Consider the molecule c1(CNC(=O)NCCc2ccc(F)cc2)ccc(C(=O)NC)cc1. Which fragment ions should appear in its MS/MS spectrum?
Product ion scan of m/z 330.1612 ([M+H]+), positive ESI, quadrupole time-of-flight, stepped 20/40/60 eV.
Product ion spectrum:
m/e	Abund (%)	label
330.162	31	C18H21FN3O2+
299.119	6	C17H16FN2O2+
191.082	15	C10H11N2O2+
165.102	2	C9H13N2O+
160.040	5	C9H6NO2+
148.076	31	C9H10NO+
140.087	41	C8H11FN+
136.076	5
123.061	58	C8H8F+
120.081	100	C8H10N+
119.073	3	C8H9N+
118.042	4
107.049	5	C7H7O+
105.034	2	C7H5O+
103.055	16	C8H7+
91.054	9	C7H7+
90.046	5
89.039	4	C7H5+
77.039	8	C6H5+
